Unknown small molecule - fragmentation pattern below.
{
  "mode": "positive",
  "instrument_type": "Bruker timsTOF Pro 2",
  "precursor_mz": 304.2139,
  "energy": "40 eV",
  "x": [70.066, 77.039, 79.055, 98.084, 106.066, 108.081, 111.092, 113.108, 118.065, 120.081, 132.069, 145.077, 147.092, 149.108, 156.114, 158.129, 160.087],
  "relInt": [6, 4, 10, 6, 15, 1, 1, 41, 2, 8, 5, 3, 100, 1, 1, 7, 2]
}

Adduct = [M+H]+
Neutral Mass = 303.2059
Precursor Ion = C16H26N5O+
Fragments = 147.092 C9H11N2+, 113.108 C6H13N2+, 106.066 C7H8N+
Formula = C16H25N5O
Rdbe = 7
Groups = amide, tertiary amine, piperazine, pyrimidine
Smiles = Cc1ncc2c(n1)CCCC2NC(=O)CN1CCN(C)CC1
